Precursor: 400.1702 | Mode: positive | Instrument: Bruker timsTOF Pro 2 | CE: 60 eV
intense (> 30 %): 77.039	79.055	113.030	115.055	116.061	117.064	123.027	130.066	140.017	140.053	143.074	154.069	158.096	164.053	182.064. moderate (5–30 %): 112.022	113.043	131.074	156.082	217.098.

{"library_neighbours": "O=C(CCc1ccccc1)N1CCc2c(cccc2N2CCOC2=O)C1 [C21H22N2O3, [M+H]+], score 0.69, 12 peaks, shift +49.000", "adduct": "[M+H]+", "formula": "C21H25N3O3S", "smiles": "Cc1nc(CC(C)C)c(C(=O)N2CCc3c(cccc3N3CCOC3=O)C2)s1"}
